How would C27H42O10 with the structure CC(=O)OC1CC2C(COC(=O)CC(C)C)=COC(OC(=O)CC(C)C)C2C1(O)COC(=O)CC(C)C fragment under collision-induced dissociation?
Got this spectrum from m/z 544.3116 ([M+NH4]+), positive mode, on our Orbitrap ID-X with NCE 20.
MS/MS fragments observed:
# intense [30-100%]
161.0598 [C10H9O2+] 323.1493 [C17H23O6+]
# moderate [5-30%]
133.0650 [C9H9O+]
# faint [0-5%]
322.1654
